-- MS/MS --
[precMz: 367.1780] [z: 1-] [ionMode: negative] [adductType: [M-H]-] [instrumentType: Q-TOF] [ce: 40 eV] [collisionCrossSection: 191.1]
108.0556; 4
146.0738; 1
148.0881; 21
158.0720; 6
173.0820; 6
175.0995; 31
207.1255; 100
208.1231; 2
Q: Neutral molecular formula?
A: C20H24N4O3
Q: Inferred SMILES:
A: COC1CC(c2nc(C3CC3)n[nH]2)N(C(=O)C2OCCc3ccccc32)C1
